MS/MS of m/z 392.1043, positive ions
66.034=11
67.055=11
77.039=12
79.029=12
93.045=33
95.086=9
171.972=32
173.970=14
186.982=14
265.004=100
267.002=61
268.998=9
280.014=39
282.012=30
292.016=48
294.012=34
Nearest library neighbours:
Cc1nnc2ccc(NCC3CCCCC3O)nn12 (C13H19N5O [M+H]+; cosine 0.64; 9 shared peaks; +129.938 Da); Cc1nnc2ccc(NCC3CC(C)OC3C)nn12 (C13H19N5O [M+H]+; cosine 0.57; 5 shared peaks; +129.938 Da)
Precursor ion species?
[M+H]+
What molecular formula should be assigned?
C18H19Cl2N5O
Exercise: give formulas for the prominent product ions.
292.016 C12H8Cl2N5+; 265.004 C11H7Cl2N4+; 77.039 C6H5+; 67.055 C5H7+; 66.034 C4H4N+
Propose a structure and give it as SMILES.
CC1CC(CNc2ccc3nnc(-c4cc(Cl)cc(Cl)c4)n3n2)CCO1
Which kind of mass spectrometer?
Bruker timsTOF Pro 2
Which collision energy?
60 eV
Collision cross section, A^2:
193.1
